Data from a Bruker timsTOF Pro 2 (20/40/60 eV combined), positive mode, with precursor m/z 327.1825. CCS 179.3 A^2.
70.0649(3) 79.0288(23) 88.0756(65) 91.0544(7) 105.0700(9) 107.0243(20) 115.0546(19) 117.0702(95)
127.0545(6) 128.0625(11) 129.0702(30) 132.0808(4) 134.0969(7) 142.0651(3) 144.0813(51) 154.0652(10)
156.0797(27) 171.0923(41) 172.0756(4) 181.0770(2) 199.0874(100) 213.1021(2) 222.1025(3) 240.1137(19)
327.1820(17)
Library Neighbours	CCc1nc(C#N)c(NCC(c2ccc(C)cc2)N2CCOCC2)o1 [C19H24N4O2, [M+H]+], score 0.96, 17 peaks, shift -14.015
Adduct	[M+H]+
Neutral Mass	326.1743
Formula	C18H22N4O2
Precursor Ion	C18H23N4O2+
Fragments	144.0813 C10H10N+, 117.0702 C9H9+, 88.0756 C4H10NO+
Groups	tertiary amine, nitrile, benzene ring, morpholine
Smiles	Cc1ccc(C(CNc2oc(C)nc2C#N)N2CCOCC2)cc1
